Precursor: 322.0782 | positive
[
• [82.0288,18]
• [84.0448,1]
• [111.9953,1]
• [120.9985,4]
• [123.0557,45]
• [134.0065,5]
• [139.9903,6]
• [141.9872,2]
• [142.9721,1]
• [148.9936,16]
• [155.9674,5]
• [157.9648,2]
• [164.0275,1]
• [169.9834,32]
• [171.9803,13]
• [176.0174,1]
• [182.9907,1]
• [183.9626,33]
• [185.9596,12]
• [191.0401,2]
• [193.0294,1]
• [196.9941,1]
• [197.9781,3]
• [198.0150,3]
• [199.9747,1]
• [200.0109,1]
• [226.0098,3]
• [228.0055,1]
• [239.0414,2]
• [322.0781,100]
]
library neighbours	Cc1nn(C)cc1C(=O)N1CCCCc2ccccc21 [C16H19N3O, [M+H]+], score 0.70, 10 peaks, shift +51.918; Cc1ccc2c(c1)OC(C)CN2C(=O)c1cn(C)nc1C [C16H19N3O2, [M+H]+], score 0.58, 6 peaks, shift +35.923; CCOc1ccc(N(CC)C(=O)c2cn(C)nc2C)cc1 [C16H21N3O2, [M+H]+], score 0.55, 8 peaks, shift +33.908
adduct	[M+H]+
neutral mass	321.0703
candidate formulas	C15H16ClN3OS (+2.1 ppm), C8H12F5N5OS (+8.3 ppm), C9H21Cl2N3O3S (+8.9 ppm), C10H18F3NO3S2 (+9.0 ppm); 74 CHNOPSFCl formulas within 10 ppm
formula	C15H16ClN3OS
fragments	183.9626 C7H3ClNOS+, 169.9834 C7H5ClNS+, 155.9674 C6H3ClNS+, 123.0557 C6H7N2O+, 82.0288 C4H4NO+
smiles	Cc1c(C(=O)N2CCCSc3ccc(Cl)cc32)cnn1C
instrument	Bruker timsTOF Pro 2
collision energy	stepped 20/40/60 eV
ccs	171.9
